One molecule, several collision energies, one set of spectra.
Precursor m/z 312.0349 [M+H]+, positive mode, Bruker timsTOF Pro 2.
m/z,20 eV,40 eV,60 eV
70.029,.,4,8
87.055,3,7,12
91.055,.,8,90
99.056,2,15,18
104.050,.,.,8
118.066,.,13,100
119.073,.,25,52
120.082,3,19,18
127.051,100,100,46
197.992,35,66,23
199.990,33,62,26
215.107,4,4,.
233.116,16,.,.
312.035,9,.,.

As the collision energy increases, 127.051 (C5H7N2O2+) gives way to 118.066 (C8H8N+) as the dominant ion.
Key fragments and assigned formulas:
233.116 C12H15N3O2+; 197.992 C8H9BrN+; 127.051 C5H7N2O2+; 120.082 C8H10N+; 119.073 C8H9N+; 118.066 C8H8N+; 99.056 C4H7N2O+; 91.055 C7H7+
State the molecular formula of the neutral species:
C12H14BrN3O2
Elucidated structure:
Cc1ccc(NCC(=O)N2CCNC2=O)c(Br)c1
